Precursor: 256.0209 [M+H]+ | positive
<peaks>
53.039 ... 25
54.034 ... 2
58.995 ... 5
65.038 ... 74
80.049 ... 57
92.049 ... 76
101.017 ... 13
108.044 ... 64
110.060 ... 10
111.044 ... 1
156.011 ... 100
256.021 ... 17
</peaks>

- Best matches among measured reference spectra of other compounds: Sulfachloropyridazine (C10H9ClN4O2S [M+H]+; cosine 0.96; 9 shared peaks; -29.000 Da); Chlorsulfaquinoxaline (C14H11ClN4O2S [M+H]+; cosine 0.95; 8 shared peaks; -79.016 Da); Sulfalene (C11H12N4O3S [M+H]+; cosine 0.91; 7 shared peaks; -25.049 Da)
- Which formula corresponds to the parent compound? C9H9N3O2S2
- Annotate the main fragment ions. 156.011 C6H6NO2S+, 101.017 C3H5N2S+, 92.049 C6H6N+
- Chemotaxonomic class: Benzene and substituted derivatives / Benzenesulfonamides
- Suggested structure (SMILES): Nc1ccc(S(=O)(=O)Nc2nccs2)cc1
- What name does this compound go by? sulfathiazole
- Instrument: Orbitrap ID-X, MSn scans merged into one pseudo-MS2
- CE: NCE 20/30/40/60 merged
